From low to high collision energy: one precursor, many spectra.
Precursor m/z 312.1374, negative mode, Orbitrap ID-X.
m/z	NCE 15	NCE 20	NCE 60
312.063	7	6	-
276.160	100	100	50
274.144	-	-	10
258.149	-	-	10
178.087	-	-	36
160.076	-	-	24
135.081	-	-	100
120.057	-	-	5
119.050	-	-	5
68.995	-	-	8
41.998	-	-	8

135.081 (C9H11O-) becomes the base peak at high energy, while 276.160 (C16H22NO3-) holds that role at low energy.
1. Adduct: [M+Cl]-
2. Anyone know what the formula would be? C16H23NO3
3. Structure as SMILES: CC(C)c1ccc(C(=O)NC2CCCCC2O)c(O)c1
